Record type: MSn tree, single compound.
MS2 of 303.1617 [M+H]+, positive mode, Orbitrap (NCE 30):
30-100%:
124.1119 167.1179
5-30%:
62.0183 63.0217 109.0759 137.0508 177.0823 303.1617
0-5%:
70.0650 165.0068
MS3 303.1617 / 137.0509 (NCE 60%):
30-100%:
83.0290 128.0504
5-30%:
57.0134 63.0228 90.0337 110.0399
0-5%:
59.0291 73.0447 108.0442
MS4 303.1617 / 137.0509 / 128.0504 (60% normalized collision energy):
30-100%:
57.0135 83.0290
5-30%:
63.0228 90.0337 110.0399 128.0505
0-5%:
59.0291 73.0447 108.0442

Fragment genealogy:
C16H20FN4O+, minus C9H14N2O gives C7H6FN2+
Formula: C16H19FN4O
Smiles: CC1CN(C2CC2)CC1NC(=O)c1ncc2c(F)cccn12
